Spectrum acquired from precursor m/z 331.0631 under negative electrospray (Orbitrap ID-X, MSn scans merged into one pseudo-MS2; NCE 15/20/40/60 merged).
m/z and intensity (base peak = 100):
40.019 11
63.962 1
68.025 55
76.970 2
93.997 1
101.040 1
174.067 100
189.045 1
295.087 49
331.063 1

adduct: [M+Cl]-
neutral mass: 296.0943
precursor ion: C12H16ClN4O3S-
fragments: 295.087 C12H15N4O3S-; 174.067 C9H8N3O-; 68.025 C2H2N3-
neutral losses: ClH (hydrogen chloride) to 295.087
formula: C12H16N4O3S
rdbe: 7
groups: alcohol; sulfonamide; benzene ring
smiles: OC(c1ccccc1)c1cn(CCNS(C)(=O)=O)nn1
